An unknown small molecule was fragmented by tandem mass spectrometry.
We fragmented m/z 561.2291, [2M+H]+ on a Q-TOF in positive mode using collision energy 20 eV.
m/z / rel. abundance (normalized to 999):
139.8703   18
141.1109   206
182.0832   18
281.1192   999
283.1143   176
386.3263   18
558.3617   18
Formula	C11H16N6OS
Name	3-[(4,5-dimethyl-4H-1,2,4-triazol-3-yl)methyl]-3-methyl-1-(4-methyl-1,3-thiazol-2-yl)urea
Smiles	Cc1csc(NC(=O)N(C)Cc2nnc(C)n2C)n1
